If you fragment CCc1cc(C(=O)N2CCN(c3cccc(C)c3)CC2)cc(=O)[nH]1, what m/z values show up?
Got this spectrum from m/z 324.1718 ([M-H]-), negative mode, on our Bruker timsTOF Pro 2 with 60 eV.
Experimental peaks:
# m/z|intensidade|atribuição
94.030|17|C5H4NO-
94.066|69|C6H8N-
106.066|18|C7H8N-
107.037|28|C6H5NO-
108.045|5|C6H6NO-
120.045|16|C7H6NO-
121.053|18|C7H7NO-
122.061|100|C7H8NO-
130.066|6|C9H8N-
132.045|8|C8H6NO-
132.080|4|C9H10N-
135.069|9|
146.061|3|
147.056|15|C8H7N2O-
148.078|5|
150.056|6|C8H8NO2-
161.034|3|C8H5N2O2-
175.051|7|C9H7N2O2-
188.059|4|C10H8N2O2-
189.066|5|C10H9N2O2-
CCS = 194.4
